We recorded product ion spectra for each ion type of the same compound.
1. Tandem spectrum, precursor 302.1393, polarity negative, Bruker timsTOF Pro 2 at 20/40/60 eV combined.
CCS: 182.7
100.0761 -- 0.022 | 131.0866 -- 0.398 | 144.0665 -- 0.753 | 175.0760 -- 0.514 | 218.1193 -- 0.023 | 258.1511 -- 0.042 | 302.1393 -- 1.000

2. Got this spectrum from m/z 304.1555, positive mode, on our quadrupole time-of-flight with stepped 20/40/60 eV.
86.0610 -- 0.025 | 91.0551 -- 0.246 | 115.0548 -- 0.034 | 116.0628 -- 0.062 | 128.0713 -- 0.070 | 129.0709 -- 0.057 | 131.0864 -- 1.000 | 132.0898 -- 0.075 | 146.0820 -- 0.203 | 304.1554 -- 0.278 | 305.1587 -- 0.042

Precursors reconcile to 303.1466 from 302.1393 as [M-H]-, 303.1482 from 304.1555 as [M+H]+.
FORMULA: C17H21NO4
FRAGMENTS: from the [M-H]- precursor, 258.1511 C16H20NO2-, 175.0760 C11H11O2-, 144.0665 C6H10NO3-, 131.0866 C10H11-
SMILES: O=C(O)CC1CN(C(=O)C2CCCc3ccccc32)CCO1
